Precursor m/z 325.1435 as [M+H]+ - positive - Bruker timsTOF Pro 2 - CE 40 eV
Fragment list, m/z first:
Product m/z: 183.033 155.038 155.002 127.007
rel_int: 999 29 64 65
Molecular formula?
C15H21ClN4O2
Putative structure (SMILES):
CCNc1ncc(C(=O)N2CCCC(NC(C)=O)C2)cc1Cl
